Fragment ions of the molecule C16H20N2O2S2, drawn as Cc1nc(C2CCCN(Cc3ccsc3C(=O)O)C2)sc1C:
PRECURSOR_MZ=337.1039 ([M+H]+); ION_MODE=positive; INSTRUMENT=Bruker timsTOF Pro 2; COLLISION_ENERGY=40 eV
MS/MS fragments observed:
85.0113 [8] C4H5S+; 97.0111 [9] C5H5S+
125.0060 [3] C6H5OS+; 126.0374 [4] C6H8NS+
128.0530 [3] C6H10NS+; 138.9850 [2] C6H3O2S+
140.0531 [17] C7H10NS+; 141.0008 [100] C6H5O2S+
152.0170 [6] C7H6NOS+; 166.0691 [3] C9H12NS+
168.0845 [20] C9H14NS+; 180.0844 [10] C10H14NS+
184.0430 [14] C8H10NO2S+; 194.0874 [6] C10H14N2S+
195.0950 [5] C10H15N2S+; 197.1111 [17] C10H17N2S+
210.0588 [3] C10H12NO2S+; 319.0943 [4] C16H19N2OS2+
337.1041 [7] C16H21N2O2S2+
CCS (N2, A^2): 171.1
